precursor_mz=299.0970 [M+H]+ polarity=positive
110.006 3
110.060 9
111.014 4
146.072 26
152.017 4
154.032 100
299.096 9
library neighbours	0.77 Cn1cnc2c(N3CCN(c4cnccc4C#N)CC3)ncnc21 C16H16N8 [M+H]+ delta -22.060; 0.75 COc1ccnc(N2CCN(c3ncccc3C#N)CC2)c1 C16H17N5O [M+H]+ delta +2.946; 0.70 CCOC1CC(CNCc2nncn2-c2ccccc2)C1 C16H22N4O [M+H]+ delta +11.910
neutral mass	298.0888
candidate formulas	C6H14F4N4O5 (-1.0 ppm), C15H14N4OS (+3.0 ppm), C13H16FN2O3P (+4.9 ppm), C9H17Cl2FN6 (+7.2 ppm), C9H14ClF3N6 (-7.8 ppm); 47 CHNOPSFCl formulas within 10 ppm
formula	C15H14N4OS
smiles	COc1ccnc(CSc2nncn2-c2ccccc2)c1
name	4-methoxy-2-{[(4-phenyl-4H-1,2,4-triazol-3-yl)sulfanyl]methyl}pyridine
instrument	Bruker timsTOF Pro 2
collision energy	20/40/60 eV combined
